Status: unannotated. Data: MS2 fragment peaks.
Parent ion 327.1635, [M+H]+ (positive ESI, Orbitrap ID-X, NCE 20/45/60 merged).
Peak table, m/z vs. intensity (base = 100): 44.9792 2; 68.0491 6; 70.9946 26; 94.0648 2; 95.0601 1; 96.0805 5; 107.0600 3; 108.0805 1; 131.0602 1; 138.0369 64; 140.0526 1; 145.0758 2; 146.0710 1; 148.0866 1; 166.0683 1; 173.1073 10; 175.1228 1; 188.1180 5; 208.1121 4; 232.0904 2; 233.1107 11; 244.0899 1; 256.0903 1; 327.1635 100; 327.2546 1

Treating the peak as [M+H]+ leaves a neutral of 327.1635 - 1.0073 = 326.1562 Da.
Tolerance 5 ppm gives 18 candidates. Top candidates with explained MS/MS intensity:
C17H24ClFN2O +0.3 ppm, 31%
C8H20F2N10S +0.3 ppm, 98%
C16H24FN2O2P +0.9 ppm, 29%
C18H22N4S -0.9 ppm, 100%
C15H23FN4OS -4.4 ppm, 96%
best_formula=C18H22N4S ppm_error=-0.9 rdbe=10
Given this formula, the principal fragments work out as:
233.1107 C13H17N2S+, loss of C5H6N2
188.1180 C11H14N3+, loss of C7H9NS
173.1073 C11H13N2+, loss of C7H10N2S
138.0369 C7H8NS+, loss of C11H15N3
68.0491 C4H6N+, loss of C14H17N3S
Structural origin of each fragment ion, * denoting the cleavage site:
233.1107 *CC1CCN(Cc2csc(C3CC3)n2)C1C*
188.1180 *N1CCC2CN(c3ccccn3)CC21
173.1073 *CCC1CN(c2ccccn2)CC1*
138.0369 *Cc1csc(C2CC2)n1
The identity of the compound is c1ccc(N2CC3CCN(Cc4csc(C5CC5)n4)C3C2)nc1, formula C18H22N4S.
Can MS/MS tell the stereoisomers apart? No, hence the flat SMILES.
